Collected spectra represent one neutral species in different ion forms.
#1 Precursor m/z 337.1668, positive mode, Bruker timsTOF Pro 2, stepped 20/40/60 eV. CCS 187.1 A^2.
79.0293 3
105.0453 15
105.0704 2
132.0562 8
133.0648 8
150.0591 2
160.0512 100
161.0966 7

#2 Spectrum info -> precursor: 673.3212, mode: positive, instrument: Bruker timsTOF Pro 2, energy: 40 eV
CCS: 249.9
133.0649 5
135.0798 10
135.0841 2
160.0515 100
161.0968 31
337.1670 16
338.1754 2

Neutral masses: 336.1595 from 337.1668 as [M+H]+; 336.1570 from 673.3212 as [2M+H]+.
Predicted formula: C19H20N4O2. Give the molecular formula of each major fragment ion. from the [M+H]+ precursor, 161.0966 C11H13O+, 160.0512 C8H6N3O+, 133.0648 C9H9O+, 132.0562 C7H6N3+. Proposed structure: O=C(NC1CC1c1ccc(OCC)cc1)c1c(C)nn2cccnc12. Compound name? N-[(1R,2S)-2-(4-ethoxyphenyl)cyclopropyl]-2-methylpyrazolo[1,5-a]pyrimidine-3-carboxamide.
